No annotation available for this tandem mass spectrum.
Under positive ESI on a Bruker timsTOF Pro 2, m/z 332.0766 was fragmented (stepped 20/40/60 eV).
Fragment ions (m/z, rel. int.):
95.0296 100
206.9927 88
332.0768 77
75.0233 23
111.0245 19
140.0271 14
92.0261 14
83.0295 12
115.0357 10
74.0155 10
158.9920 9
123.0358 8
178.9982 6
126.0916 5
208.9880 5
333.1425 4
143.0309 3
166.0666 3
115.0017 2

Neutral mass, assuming [M+H-H2O]+: 332.0766 + 17.0033 = 349.0799 Da.
Mass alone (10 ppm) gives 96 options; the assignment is C14H17F2NO5S, error +1.0 ppm, RDBE 6.
Working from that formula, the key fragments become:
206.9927 C7H5F2O3S+, loss of C7H11NO
123.0358 C3H9NO2S+, loss of C11H7F2O2
115.0357 C6H5F2+, loss of C8H11NO4S
95.0296 C6H4F+, loss of C8H12FNO4S
92.0261 C6H4O+, loss of C8H12F2NO3S
75.0233 C6H3+, loss of C8H13F2NO4S
74.0155 C6H2+, loss of C8H14F2NO4S
Fragmentation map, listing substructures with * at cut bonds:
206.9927 *S(=O)(=O)c1ccccc1OC(F)F
92.0261 *Oc1ccccc1*
75.0233 *c1ccccc1*
74.0155 *c1ccccc1*
These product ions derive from O=C(O)C1CCCC(NS(=O)(=O)c2ccccc2OC(F)F)C1, molecular formula C14H17F2NO5S.
